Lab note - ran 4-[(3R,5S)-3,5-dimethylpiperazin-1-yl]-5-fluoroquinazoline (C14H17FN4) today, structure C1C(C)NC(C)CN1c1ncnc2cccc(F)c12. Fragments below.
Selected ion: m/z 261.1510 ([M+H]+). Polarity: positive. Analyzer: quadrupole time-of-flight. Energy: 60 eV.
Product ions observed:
m/z  Relative intensity  ion
95.030  12
100.019  47
120.025  40
122.040  12
127.030  61  C8H3N2+
135.049  31
136.044  28
147.036  100  C8H4FN2+
149.052  39  C8H6FN2+
155.036  24
162.059  22
163.053  10
164.063  20  C8H7FN3+
169.063  9  C10H7N3+
177.082  9
188.063  30  C10H7FN3+
CCS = 156.5
